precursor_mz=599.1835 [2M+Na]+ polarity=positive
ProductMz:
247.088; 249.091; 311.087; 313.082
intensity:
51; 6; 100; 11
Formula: C12H20N2O2S2
Smiles: CC(CNC(=O)c1csc(C(C)(C)C)n1)S(C)=O
Instrument: Bruker timsTOF Pro 2
Collision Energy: 40 eV
Ccs: 253.7
